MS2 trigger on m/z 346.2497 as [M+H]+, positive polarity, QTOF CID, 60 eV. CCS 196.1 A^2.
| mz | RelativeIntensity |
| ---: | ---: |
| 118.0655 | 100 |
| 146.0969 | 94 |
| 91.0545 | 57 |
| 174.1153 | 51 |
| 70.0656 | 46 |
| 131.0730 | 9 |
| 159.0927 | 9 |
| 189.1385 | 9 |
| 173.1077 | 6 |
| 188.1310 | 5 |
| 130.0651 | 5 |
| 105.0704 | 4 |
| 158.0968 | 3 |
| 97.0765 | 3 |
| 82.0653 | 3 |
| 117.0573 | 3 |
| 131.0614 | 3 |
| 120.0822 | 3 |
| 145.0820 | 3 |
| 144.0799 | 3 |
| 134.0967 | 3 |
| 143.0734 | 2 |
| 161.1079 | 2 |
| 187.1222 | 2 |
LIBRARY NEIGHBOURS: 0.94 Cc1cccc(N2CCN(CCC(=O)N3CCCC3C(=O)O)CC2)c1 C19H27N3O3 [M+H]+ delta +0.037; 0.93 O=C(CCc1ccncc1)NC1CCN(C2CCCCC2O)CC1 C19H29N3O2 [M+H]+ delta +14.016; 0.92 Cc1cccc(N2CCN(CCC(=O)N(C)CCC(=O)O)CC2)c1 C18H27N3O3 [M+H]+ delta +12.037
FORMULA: C20H31N3O2
SMILES: C1CN(c2cccc(C)c2)CCN1CCC(=O)N1CCC(OC)CC1
